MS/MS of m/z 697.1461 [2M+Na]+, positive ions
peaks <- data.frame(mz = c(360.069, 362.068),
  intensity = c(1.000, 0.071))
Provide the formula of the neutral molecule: C16H16FNO4S. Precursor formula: C32H32F2N2NaO8S2+. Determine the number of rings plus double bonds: 9. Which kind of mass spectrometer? Bruker timsTOF Pro 2. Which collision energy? stepped 20/40/60 eV. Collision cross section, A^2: 252.2.
